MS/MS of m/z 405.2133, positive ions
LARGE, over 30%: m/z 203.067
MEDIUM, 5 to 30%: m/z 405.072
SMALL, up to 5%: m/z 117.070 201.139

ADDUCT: [M+H]+
NEUTRAL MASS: 404.2064
CANDIDATE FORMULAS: C18H30F2N4O2S (+0.7 ppm), C26H26F2N2 (-0.9 ppm), C20H34ClFN2OS (-1.0 ppm); 46 CHNOPSFCl formulas within 5 ppm
FORMULA: C26H26F2N2
FRAGMENTS: 203.067 C13H9F2+
INSTRUMENT: Orbitrap ID-X
COLLISION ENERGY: NCE 20
